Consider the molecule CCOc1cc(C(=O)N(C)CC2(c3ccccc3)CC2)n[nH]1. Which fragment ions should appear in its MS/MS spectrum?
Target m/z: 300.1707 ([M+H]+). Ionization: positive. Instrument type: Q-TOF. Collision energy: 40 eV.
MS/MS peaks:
质荷比	相对强度
77.0394	0.05
91.0549	0.64
103.0548	0.53
111.0194	0.84
115.0549	0.05
116.0627	0.14
129.0705	0.12
131.0862	0.40
139.0508	1.00
152.0828	0.03
162.1287	0.03
170.0935	0.05
